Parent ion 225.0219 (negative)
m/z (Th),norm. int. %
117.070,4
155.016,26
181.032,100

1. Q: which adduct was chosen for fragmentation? [M-H]-
2. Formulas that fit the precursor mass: C5H11ClN4O2S (+0.2 ppm), C11H11FS2 (+2.5 ppm), C10H10O4S (-3.6 ppm); 8 CHNOPSFCl formulas within 5 ppm
3. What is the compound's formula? C10H10O4S
4. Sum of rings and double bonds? 6
5. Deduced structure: Cc1ccc2c(c1)CC(C(=O)O)S2(=O)=O
6. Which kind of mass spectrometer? Orbitrap ID-X
7. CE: NCE 20
